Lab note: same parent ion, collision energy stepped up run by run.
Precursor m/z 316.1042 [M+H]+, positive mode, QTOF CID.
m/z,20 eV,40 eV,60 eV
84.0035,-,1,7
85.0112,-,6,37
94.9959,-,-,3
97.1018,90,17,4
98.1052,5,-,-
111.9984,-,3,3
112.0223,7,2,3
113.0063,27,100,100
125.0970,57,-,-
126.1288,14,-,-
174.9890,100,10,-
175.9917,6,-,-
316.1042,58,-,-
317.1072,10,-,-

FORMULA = C14H21NO3S2
NAME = (1r,4r)-N-[(5-methanesulfonylthiophen-2-yl)methyl]-4-methylcyclohexane-1-carboxamide
SMILES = CC1CCC(C(=O)NCc2ccc(S(C)(=O)=O)s2)CC1
